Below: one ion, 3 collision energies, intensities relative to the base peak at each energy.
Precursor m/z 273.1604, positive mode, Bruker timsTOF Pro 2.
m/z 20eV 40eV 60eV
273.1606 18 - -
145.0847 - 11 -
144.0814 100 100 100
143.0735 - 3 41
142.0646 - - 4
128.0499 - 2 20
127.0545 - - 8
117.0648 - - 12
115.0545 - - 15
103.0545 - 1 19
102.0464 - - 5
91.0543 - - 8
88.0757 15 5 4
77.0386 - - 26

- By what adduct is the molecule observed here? [M+H]+
- Fragment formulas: 144.0814 C10H10N+, 143.0735 C10H9N+, 128.0499 C9H6N+, 115.0545 C9H7+, 88.0757 C4H10NO+, 77.0386 C6H5+
- What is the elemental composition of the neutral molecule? C16H20N2O2
- Write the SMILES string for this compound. Cn1cc(CCC(=O)N2CCOCC2)c2ccccc21
- Name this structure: 3-(1-methyl-1H-indol-3-yl)-1-(morpholin-4-yl)propan-1-one
